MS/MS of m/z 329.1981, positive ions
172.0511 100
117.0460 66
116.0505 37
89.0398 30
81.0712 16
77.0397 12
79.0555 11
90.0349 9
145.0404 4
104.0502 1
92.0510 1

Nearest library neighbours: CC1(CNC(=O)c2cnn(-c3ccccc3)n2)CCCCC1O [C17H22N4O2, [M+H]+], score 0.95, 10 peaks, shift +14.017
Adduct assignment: [M+H]+
Formula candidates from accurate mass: C18H24N4O2 (+2.7 ppm), C14H29FO7 (+3.3 ppm), C10H29ClN8S (-4.9 ppm), C13H25ClN8 (+5.3 ppm), C13H22F2N8 (-8.3 ppm); 29 CHNOPSFCl formulas within 10 ppm
Q: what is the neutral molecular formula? C18H24N4O2
Structure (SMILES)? n1cc(C(=O)NC2CC(OC(C)C)C2(C)C)nn1-c1ccccc1
Instrument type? Bruker timsTOF Pro 2
Which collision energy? 60 eV
Collision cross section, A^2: 185.7
